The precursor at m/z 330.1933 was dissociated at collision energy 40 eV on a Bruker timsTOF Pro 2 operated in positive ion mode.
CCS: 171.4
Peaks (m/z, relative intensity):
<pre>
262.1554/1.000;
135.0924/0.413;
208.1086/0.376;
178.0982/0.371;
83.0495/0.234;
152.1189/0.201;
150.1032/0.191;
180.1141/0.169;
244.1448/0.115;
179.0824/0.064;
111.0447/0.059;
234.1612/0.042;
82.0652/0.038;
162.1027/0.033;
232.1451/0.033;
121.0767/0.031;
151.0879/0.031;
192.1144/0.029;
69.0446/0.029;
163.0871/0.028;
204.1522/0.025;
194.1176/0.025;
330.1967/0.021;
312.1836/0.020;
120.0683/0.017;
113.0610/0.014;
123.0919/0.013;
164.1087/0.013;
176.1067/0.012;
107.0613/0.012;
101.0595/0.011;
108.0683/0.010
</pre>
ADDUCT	[M+H]+
FORMULA	C17H23N5O2
NAME	rac-1-[(2R,3R)-3-[(1H-imidazol-1-yl)methyl]oxolane-2-carbonyl]-4-(1H-imidazol-2-yl)piperidine
SMILES	O=C(C1OCCC1Cn1ccnc1)N1CCC(c2ncc[nH]2)CC1
